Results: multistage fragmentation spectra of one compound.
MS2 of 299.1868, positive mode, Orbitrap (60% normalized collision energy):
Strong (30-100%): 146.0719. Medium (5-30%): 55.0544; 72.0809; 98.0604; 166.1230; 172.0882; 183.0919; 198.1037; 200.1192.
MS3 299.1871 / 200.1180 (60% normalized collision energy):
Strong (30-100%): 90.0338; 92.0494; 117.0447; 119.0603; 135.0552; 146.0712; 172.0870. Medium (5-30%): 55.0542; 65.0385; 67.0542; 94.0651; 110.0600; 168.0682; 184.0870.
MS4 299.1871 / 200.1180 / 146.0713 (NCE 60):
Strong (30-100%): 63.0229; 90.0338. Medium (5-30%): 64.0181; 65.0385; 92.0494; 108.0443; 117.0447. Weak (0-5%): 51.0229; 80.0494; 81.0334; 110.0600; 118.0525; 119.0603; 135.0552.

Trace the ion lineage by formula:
C17H23N4O+, minus C5H9NO gives C12H14N3+, minus C4H6 gives C8H8N3+
- Adduct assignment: [M+H]+
- From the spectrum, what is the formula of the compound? C17H22N4O
- SMILES: Cc1ccc(C#N)c(N2CCC(C(=O)N3CCCC3)CC2)n1
